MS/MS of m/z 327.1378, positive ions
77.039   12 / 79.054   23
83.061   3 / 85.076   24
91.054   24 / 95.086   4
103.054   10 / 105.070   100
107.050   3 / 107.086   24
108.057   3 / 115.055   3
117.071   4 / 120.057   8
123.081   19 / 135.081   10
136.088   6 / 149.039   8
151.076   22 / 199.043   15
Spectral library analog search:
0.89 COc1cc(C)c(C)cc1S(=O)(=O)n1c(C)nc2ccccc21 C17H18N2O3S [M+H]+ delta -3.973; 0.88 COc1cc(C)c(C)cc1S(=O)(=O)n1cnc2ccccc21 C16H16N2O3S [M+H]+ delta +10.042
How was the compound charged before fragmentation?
[M+H]+
Molecule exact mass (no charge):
326.1300
What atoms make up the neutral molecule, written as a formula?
C15H22N2O4S
Identify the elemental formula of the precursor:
C15H23N2O4S+
Exam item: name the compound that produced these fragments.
1-[4-(2-methoxy-4,5-dimethylbenzenesulfonyl)piperazin-1-yl]ethan-1-one
Canonical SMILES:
COc1cc(C)c(C)cc1S(=O)(=O)N1CCN(C(C)=O)CC1
Instrument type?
Bruker timsTOF Pro 2
Energy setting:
40 eV
CCS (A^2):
174.9
